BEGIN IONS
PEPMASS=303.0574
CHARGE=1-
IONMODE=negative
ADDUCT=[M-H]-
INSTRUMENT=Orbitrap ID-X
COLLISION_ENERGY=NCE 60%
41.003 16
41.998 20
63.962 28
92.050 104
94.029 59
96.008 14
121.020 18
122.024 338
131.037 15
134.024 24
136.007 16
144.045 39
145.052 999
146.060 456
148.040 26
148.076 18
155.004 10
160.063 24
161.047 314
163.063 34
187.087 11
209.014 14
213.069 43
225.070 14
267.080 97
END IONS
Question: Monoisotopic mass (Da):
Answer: 304.0648
Question: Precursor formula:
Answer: C12H16ClN2O3S-
Question: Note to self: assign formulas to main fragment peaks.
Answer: 267.080 C12H15N2O3S-; 92.050 C6H6N-
Question: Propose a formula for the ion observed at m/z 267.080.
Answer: C12H15N2O3S-
Question: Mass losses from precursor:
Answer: ClH (hydrogen chloride) to 267.080
Question: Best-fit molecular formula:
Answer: C12H17ClN2O3S
Question: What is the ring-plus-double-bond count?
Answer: 5
Question: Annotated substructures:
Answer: amide, sulfonamide, benzene ring
Question: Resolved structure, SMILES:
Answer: CC(C)NS(=O)(=O)c1ccc(NC(=O)C(C)Cl)cc1
